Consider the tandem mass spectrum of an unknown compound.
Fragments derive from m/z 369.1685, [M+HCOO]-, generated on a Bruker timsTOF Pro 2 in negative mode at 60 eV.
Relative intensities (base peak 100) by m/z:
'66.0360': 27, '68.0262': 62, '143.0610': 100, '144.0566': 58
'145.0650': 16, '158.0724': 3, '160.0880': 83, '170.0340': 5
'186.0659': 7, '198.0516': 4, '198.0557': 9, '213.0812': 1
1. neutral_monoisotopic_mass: 324.1699
2. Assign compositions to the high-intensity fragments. 160.0880 C9H10N3-, 143.0610 C9H7N2-, 68.0262 C2H2N3-
3. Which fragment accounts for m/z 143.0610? C9H7N2-
4. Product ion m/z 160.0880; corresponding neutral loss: C9H11N3O3
5. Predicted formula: C17H20N6O
6. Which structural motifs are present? urea, benzene ring
7. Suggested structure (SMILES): c1ccn(CCNC(=O)NC(C)c2cccc(-n3cncn3)c2)c1
